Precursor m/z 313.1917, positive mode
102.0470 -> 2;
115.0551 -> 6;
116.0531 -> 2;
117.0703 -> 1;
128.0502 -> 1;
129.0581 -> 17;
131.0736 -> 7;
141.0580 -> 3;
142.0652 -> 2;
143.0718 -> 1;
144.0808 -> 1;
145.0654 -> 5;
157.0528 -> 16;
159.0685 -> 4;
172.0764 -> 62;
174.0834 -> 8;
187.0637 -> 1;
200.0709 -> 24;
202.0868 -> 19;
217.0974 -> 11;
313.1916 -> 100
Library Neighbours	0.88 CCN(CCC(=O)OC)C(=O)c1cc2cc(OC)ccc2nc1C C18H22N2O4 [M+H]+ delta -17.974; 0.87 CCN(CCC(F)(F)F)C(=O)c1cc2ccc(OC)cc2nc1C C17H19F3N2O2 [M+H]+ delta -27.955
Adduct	[M+H]+
Formula	C19H24N2O2
Fragments	217.0974 C12H13N2O2+; 202.0868 C12H12NO2+; 200.0709 C12H10NO2+; 172.0764 C11H10NO+; 159.0685 C10H9NO+; 157.0528 C10H7NO+; 131.0736 C9H9N+; 129.0581 C9H7N+
Groups	amide; methoxy; benzene ring; pyridine
Name	6-methoxy-2-methyl-N-(4-methylcyclohexyl)quinoline-3-carboxamide
Smiles	COc1ccc2nc(C)c(C(=O)NC3CCC(C)CC3)cc2c1
Instrument	Bruker timsTOF Pro 2
Collision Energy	stepped 20/40/60 eV
Ccs	183.9
